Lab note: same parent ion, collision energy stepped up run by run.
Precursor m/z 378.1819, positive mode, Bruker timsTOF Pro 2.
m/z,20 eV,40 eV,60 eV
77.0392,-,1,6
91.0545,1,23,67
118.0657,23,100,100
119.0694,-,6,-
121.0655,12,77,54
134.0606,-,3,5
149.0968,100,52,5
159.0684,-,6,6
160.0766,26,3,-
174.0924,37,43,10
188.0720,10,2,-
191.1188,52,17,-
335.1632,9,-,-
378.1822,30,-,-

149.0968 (C10H13O+) is most intense at low collision energy but is overtaken by 118.0657 (C8H8N+) at high collision energy.
Q: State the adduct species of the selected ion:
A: [M+H]+
Q: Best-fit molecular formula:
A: C22H23N3O3
Q: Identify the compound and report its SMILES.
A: CC(C)(c1noc(C2Cc3ccccc3N2C(C)=O)n1)c1ccccc1OC
